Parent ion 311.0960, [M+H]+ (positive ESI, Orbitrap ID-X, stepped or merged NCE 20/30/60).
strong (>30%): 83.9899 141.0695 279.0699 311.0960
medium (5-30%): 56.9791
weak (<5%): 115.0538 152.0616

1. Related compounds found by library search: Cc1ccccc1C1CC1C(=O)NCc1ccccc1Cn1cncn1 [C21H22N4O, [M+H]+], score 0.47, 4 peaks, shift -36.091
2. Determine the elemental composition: C16H14N4OS
3. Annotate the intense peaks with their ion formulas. 279.0699 C15H11N4S+; 141.0695 C11H9+
4. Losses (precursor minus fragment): CH4O (methanol) to 279.0699
5. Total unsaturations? 12
6. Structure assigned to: 3-(methoxymethyl)-6-(naphthalen-1-ylmethyl)-[1,2,4]triazolo[3,4-b][1,3,4]thiadiazole
7. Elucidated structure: COCc1nnc2sc(Cc3cccc4ccccc34)nn12
